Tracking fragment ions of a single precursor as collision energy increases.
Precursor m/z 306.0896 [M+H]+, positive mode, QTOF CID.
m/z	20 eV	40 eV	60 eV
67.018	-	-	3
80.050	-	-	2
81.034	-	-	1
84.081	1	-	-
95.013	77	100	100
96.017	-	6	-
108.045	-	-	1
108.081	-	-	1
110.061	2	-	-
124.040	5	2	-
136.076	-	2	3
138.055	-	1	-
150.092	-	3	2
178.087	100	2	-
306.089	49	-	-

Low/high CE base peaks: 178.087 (C10H12NO2+) / 95.013 (C5H3O2+).
FORMULA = C16H16ClNO3
SMILES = c1cccc(Cl)c1OC1CCN(C(=O)c2ccoc2)CC1
